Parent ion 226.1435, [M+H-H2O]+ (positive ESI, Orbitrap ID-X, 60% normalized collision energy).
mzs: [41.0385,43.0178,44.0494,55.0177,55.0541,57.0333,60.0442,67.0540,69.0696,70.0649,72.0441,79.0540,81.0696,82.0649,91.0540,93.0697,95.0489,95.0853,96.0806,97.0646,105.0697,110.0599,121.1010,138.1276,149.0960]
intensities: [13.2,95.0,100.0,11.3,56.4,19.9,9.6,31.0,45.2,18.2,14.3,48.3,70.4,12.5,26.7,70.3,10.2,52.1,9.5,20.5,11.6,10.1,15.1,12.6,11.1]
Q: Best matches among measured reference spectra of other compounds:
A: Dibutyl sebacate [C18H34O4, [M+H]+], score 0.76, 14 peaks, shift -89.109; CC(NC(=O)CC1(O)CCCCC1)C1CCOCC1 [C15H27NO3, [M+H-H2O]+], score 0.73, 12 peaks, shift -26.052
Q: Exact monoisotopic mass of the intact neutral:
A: 243.1471
Q: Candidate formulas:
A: C12H21NO4 (-1.1 ppm), C13H22FNS (+4.5 ppm)
Q: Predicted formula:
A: C12H21NO4
Q: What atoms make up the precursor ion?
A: C12H20NO3+
Q: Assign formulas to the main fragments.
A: 95.0853 C7H11+; 93.0697 C7H9+; 81.0696 C6H9+; 79.0540 C6H7+; 69.0696 C5H9+; 55.0541 C4H7+; 44.0494 C2H6N+; 43.0178 C2H3O+
Q: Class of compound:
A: Fatty Acyls / Fatty acids and conjugates
Q: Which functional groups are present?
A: carboxylic acid; amide; ketone
Q: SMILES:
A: CC(=O)NC(C)C(=O)CCCCC(C)C(=O)O
